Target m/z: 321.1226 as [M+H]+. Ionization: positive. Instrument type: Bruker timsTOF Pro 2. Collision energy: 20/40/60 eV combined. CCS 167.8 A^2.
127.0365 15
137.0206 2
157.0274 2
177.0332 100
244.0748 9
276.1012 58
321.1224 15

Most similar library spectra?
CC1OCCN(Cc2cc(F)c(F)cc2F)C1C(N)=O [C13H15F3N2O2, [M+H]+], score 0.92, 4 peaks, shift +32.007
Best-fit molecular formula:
C14H16F4N2O2
Assigned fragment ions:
276.1012 C13H14F4NO+, 244.0748 C12H10F4N+
SMILES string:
c1(CN2CC(OC)CC2C(N)=O)ccc(F)c(C(F)(F)F)c1
